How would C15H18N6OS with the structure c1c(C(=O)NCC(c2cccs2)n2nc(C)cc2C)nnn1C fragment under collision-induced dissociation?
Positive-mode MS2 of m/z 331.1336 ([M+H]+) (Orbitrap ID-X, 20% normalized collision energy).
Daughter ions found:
97.0759  0.033 = C5H9N2+ | 138.0372  0.045 = C7H8NS+ | 148.0215  0.024 | 166.0322  0.208 | 174.0789  0.052 | 179.0639  0.034 = C9H11N2S+ | 207.0589  0.068 | 235.0651  1.000 = C10H11N4OS+
